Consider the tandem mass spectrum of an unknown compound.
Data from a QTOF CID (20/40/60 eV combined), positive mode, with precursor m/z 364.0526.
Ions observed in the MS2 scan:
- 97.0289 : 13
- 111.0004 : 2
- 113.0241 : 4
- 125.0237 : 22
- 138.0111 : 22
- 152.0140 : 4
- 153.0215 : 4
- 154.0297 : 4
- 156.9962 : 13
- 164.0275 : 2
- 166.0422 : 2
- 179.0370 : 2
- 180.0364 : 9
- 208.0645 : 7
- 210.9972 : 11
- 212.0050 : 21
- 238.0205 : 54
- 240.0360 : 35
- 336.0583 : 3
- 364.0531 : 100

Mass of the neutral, [M+H]+ basis: 364.0526 - 1.0073 = 363.0453 Da
Formula: C16H14ClN3O3S, +2.4 ppm, RDBE 11 (one of 138 candidates at 10 ppm).
Subformula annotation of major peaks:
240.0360 C10H11ClN3S+, loss of C6H4O3
238.0205 C10H9ClN3S+, loss of C6H6O3
212.0050 C8H7ClN3S+, loss of C8H8O3
208.0645 C10H11ClN3+, loss of C6H4O3S
156.9962 C6H5O3S+, loss of C10H10ClN3
125.0237 C6H5O3+, loss of C10H10ClN3S
97.0289 C5H5O2+, loss of C11H10ClN3OS
Give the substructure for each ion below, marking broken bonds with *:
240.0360 *Sc1nnc(-c2ccc(Cl)cc2)n1CC
238.0205 *Sc1nnc(-c2ccc(Cl)cc2)n1CC
212.0050 *Sc1nnc(-c2ccc(Cl)cc2)n1*
208.0645 *c1nnc(-c2ccc(Cl)cc2)n1CC
Structure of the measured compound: 2-({[5-(4-chlorophenyl)-4-ethyl-4H-1,2,4-triazol-3-yl]sulfanyl}methyl)-5-hydroxy-4H-pyran-4-one, C16H14ClN3O3S, CCn1c(SCc2cc(=O)c(O)co2)nnc1-c1ccc(Cl)cc1.
